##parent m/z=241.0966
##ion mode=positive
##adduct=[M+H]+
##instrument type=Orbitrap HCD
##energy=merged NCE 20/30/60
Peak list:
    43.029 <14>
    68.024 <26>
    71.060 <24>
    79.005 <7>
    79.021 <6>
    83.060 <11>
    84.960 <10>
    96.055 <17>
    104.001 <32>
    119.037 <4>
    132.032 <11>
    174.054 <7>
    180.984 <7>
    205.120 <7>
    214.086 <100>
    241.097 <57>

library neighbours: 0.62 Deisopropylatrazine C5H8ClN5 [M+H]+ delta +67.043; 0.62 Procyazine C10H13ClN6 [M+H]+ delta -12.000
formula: C9H13ClN6
smiles: C(C)(C)(C#N)Nc1nc(Cl)nc(NCC)n1
name: Cyanazine
